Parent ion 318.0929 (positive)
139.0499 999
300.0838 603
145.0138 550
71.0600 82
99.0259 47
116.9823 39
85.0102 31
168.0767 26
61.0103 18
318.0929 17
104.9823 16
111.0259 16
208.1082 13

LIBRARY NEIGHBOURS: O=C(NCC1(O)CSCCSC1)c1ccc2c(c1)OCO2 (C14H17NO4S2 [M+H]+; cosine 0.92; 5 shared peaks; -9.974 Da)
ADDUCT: [M+H]+
CANDIDATE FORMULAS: C17H13F2NO3 (-2.3 ppm), C12H19N3O3S2 (-3.7 ppm), C15H13ClFN5 (+4.0 ppm); 30 CHNOPSFCl formulas within 5 ppm
FORMULA: C12H19N3O3S2
FRAGMENTS: 300.0838 C12H18N3O2S2+, 145.0138 C6H9S2+, 139.0499 C6H7N2O2+
SMILES: COc1nn(C)cc1C(=O)NCC1(O)CSCCSC1
INSTRUMENT: Orbitrap ID-X
COLLISION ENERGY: merged NCE 15/20/60
